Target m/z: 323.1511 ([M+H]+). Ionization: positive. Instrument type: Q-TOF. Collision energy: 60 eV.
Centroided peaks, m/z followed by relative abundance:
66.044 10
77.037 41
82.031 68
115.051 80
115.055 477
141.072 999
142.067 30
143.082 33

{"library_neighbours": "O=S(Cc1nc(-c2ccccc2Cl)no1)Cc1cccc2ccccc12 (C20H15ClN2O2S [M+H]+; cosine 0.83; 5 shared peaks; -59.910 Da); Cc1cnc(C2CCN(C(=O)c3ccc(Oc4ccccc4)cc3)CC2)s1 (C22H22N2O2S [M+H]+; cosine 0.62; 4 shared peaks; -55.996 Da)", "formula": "C18H18N4O2", "smiles": "Cc1noc(C2CN(C(=O)NCc3cccc4ccccc34)C2)n1"}
